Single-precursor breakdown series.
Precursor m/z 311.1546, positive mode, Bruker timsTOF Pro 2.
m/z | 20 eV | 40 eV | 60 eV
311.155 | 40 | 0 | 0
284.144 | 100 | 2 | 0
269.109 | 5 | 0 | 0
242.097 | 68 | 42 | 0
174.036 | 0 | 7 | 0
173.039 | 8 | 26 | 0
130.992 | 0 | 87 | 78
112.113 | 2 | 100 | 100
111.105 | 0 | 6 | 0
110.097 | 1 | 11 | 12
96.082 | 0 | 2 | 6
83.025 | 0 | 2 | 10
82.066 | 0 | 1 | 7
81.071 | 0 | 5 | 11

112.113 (C7H14N+) becomes the base peak at high energy, while 284.144 (C13H22N3O2S+) holds that role at low energy.
Adduct	[M+H]+
Fragments	284.144 C13H22N3O2S+, 242.097 C10H16N3O2S+, 130.992 C3H3N2O2S+, 112.113 C7H14N+, 110.097 C7H12N+, 81.071 C6H9+
Formula	C14H22N4O2S
Smiles	CC(C)n1cc(S(=O)(=O)N(C)C2(C#N)CCCCC2)cn1
